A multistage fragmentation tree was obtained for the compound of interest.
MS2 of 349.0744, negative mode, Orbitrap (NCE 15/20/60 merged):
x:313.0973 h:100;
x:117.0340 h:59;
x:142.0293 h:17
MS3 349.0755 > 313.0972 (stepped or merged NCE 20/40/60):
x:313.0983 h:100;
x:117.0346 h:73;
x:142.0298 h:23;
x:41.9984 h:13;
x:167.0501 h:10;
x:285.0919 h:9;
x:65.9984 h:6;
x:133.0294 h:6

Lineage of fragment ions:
C20H14ClN2O2- -(ClH)-> C20H13N2O2-
Adduct: [M+Cl]-
Formula: C20H14N2O2
Smiles: O=C(NN=Cc1cccc2ccccc12)c1cc2ccccc2o1
